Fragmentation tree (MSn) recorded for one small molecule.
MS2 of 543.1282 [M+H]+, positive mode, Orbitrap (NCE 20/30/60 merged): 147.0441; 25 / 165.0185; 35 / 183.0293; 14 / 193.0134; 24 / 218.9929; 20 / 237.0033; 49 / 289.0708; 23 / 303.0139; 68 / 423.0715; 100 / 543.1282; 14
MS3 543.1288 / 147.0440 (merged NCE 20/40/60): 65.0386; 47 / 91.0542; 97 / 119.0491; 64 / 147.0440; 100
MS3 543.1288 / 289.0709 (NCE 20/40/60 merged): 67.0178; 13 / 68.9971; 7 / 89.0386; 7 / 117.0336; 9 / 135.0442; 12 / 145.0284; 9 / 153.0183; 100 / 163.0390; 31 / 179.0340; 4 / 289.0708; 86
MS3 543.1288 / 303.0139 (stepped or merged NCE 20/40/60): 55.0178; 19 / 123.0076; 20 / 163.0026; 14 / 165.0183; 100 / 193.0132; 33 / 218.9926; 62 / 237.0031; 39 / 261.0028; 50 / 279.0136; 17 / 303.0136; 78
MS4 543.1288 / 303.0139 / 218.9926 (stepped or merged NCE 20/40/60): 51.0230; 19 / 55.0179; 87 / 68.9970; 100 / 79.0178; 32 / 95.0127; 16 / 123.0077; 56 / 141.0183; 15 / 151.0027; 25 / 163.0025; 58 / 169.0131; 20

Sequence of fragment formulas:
C30H23O10+, minus C21H16O8 gives C9H7O2+
C30H23O10+, minus C15H10O4 gives C15H13O6+
C30H23O10+, minus C16H16O2 gives C14H7O8+
- Predicted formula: C30H22O10
- Compound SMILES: O=C1CC(c2ccc(O)cc2)Oc2cc(O)c(-c3c(O)cc(O)c4c3OC(c3ccc(O)cc3)CC4=O)c(O)c21
- Name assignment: Rhusflavone
